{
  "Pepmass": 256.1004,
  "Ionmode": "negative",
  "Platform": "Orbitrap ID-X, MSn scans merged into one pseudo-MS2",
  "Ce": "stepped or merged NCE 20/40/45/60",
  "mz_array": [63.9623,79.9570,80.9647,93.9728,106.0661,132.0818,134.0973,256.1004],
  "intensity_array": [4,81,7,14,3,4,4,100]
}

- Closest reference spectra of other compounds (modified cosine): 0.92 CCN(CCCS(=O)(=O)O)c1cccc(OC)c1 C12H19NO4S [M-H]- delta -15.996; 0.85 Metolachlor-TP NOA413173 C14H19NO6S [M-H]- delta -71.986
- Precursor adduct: [M-H]-
- Which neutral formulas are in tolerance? C6H20N5O2PS (+0.6 ppm), C9H17F2NO5 (+0.8 ppm), C10H21F2NS2 (-2.6 ppm), C12H19NO3S (-3.5 ppm); 7 CHNOPSFCl formulas within 5 ppm
- Suggest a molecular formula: C12H19NO3S
- Any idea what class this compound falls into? Benzene and substituted derivatives / Toluenes
- Which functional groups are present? aniline nitrogen; sulfonic acid; benzene ring
- Canonical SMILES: CCN(CCCS(=O)(=O)O)c1cccc(C)c1
